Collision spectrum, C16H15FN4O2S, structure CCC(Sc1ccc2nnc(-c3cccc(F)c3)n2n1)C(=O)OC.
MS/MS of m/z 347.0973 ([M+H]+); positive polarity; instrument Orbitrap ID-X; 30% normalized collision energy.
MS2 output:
strong, above 30% of base peak at m/z 73.0105 / 105.0369 / 215.0732.
medium, 5-30% at m/z 87.0440 / 101.0055 / 133.0319 / 245.0297 / 287.0769 / 347.0975.
weak, below 5% at m/z 44.9794.
